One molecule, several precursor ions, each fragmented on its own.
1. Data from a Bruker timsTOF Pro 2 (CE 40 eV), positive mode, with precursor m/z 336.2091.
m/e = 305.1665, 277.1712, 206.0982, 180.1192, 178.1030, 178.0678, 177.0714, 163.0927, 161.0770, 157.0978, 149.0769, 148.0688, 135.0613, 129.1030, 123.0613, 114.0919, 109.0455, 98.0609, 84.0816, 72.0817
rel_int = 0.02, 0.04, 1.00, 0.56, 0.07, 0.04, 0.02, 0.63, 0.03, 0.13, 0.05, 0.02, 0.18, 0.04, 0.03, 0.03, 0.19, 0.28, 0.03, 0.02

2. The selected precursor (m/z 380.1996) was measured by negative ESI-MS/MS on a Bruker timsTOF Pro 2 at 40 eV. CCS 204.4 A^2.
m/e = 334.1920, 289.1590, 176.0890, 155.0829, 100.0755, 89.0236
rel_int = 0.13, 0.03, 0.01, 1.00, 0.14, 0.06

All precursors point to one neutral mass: 335.2018 from 336.2091 as [M+H]+, 335.2014 from 380.1996 as [M+HCOO]-.
Formula	C18H26FN3O2
Fragments	from the [M+H]+ precursor, 206.0982 C12H13FNO+; 180.1192 C11H15FN+; 163.0927 C11H12F+; 109.0455 C7H6F+; 98.0609 C5H8NO+
Smiles	C(NC(=O)N1CCC(c2cccc(F)c2)CC1)C(C)(C)C(=O)NC
